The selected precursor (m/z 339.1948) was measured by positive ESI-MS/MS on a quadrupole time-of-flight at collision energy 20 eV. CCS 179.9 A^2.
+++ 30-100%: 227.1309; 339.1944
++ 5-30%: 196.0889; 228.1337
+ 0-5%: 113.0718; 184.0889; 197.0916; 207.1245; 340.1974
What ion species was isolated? [M+H]+. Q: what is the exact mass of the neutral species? 338.1867. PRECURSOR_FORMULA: C15H24FN6O2+. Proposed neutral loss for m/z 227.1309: C5H8N2O. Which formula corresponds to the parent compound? C15H23FN6O2. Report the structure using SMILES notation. CCCc1nc(CN(C)CC2CC(F)CN2c2nnc(C)o2)no1.
